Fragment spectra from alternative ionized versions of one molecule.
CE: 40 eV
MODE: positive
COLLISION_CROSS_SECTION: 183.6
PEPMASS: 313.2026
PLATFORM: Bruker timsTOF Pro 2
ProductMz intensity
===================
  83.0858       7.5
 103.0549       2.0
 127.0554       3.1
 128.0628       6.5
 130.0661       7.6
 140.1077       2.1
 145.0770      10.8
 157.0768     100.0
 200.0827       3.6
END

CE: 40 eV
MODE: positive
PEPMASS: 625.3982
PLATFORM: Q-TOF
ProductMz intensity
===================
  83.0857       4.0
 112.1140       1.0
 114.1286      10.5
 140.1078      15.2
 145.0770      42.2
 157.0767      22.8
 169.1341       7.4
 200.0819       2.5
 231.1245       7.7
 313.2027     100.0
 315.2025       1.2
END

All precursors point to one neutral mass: 312.1953 from 313.2026 as [M+H]+; 312.1955 from 625.3982 as [2M+H]+.
formula	C18H24N4O
fragments	from the [2M+H]+ precursor, 313.2027 C18H25N4O+, 157.0767 C10H9N2+, 145.0770 C9H9N2+, 140.1078 C8H14NO+, 114.1286 C7H16N+
smiles	CN(C(=O)NCc1ccc(-n2cccn2)cc1)C1CCCCC1
